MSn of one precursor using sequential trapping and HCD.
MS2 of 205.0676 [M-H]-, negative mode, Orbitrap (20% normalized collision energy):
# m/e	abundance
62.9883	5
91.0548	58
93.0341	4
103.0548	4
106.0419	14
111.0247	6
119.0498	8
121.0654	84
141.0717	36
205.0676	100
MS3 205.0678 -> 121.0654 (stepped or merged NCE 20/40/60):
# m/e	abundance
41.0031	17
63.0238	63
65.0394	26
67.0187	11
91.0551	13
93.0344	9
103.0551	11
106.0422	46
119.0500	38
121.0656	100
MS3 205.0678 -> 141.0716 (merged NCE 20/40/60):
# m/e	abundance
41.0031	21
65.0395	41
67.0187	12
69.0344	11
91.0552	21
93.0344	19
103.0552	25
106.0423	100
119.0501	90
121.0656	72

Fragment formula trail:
C9H11F2O3- -(CH2F2O2)-> C8H9O-
C9H11F2O3- -(CHFO2)-> C8H10FO-
formula: C9H12F2O3
smiles: O=C(O)C1(C2CCOCC2)CC1(F)F
